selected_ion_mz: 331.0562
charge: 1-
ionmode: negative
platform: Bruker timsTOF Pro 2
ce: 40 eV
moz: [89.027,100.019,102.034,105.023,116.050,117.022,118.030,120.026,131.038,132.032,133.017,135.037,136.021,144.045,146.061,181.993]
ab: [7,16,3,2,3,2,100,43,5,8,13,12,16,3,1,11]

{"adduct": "[M-H]-", "formula": "C16H13FN2O3S", "name": "4-cyano-2-fluoro-N-(2-hydroxy-2,3-dihydro-1H-inden-1-yl)benzene-1-sulfonamide", "smiles": "N#Cc1ccc(S(=O)(=O)NC2c3ccccc3CC2O)c(F)c1"}
